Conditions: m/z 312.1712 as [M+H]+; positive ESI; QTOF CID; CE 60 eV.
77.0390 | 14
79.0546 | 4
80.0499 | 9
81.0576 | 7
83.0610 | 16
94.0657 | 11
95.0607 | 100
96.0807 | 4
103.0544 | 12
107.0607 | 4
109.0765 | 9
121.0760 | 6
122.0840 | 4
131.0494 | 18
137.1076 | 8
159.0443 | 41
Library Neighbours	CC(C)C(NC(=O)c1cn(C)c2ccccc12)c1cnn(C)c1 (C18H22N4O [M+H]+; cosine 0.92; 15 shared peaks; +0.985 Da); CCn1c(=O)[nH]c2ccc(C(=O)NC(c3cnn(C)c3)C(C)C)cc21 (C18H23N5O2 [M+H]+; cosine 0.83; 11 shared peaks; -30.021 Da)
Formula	C18H21N3O2
Fragments	159.0443 C10H7O2+, 131.0494 C9H7O+, 95.0607 C5H7N2+, 83.0610 C4H7N2+, 77.0390 C6H5+
Diagnostic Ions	77.0390 = phenyl
Smiles	Cc1cccc2c(C(=O)NC(c3cnn(C)c3)C(C)C)coc12
